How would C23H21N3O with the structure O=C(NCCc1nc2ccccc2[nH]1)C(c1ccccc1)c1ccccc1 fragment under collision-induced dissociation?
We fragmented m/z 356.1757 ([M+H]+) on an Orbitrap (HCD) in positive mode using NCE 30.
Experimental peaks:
msms = [
    (145.0756,100),
    (162.1021,43),
    (167.0851,19),
    (356.1750,12)
]
